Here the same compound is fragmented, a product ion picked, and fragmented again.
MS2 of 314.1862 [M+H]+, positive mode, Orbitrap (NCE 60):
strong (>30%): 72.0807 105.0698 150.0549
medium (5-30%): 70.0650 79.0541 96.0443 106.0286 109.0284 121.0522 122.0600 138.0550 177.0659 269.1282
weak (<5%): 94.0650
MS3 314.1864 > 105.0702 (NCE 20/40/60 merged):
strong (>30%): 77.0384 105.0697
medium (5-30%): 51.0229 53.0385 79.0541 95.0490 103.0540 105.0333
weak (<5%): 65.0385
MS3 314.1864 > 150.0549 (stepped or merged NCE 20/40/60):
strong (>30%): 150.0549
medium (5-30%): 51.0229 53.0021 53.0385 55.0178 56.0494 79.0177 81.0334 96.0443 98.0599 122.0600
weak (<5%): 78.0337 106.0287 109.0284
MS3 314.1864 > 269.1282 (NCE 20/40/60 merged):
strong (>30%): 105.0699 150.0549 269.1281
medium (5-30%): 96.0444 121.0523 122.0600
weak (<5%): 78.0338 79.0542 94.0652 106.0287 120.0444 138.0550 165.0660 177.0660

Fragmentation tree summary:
C18H24N3O2+ -(C10H15N3O2)-> C8H9+
C18H24N3O2+ -(C10H16N2)-> C8H8NO2+
C18H24N3O2+ -(C2H7N)-> C16H17N2O2+
Formula: C18H23N3O2
Smiles: Cc1cccc(CNC(=O)c2ccc(=O)n(CCN(C)C)c2)c1
Name: 1-[2-(DIMETHYLAMINO)ETHYL]-N-[(3-METHYLPHENYL)METHYL]-6-OXO-1,6-DIHYDROPYRIDINE-3-CARBOXAMIDE
